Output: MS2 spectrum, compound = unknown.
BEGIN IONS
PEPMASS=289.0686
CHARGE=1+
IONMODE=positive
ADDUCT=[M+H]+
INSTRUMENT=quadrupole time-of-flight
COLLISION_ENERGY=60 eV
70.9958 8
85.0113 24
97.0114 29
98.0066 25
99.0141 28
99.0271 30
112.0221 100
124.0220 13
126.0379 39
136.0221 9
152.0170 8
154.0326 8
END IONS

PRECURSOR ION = C11H17N2O3S2+
FORMULA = C11H16N2O3S2
RDBE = 5
GROUPS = amide, thiazole
SMILES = CC(C)c1ncsc1C(=O)N1CC(S(C)(=O)=O)C1
